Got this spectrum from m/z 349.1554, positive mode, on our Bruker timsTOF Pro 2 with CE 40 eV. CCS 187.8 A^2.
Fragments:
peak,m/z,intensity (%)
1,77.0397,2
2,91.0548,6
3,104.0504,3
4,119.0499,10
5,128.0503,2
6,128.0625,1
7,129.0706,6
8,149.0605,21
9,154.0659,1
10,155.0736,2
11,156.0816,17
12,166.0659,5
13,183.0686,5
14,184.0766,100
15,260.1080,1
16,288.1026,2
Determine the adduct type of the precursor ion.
[M+H]+
What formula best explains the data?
C21H20N2O3
What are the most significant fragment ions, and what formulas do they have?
184.0766 C12H10NO+, 183.0686 C12H9NO+, 166.0659 C12H8N+, 156.0816 C11H10N+, 149.0605 C9H9O2+, 119.0499 C8H7O+, 104.0504 C7H6N+, 91.0548 C7H7+
Structure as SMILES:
COCc1ccccc1C(=O)NCc1ccc(Oc2ccccc2)nc1
